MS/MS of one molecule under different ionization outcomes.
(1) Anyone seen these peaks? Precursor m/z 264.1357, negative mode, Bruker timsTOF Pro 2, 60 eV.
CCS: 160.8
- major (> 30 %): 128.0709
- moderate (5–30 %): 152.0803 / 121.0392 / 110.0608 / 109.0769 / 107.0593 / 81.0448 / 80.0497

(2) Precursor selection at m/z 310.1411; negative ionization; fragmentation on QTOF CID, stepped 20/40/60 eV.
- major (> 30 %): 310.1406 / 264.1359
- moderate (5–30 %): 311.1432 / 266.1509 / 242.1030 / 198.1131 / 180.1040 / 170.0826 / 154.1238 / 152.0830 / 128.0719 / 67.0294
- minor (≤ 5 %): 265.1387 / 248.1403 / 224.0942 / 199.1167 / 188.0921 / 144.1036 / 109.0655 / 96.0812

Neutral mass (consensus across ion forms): 265.1430 from 264.1357 as [M-H]-, 265.1429 from 310.1411 as [M+HCOO]-
Formula: C13H19N3O3
Fragments: from the [M-H]- precursor, 152.0803 C7H10N3O-; 128.0709 C6H10NO2-; 121.0392 C6H5N2O-; 81.0448 C4H5N2-; 80.0497 C5H6N-
Smiles: Cn1cc(CCC(=O)NC2CCCC2C(=O)O)cn1
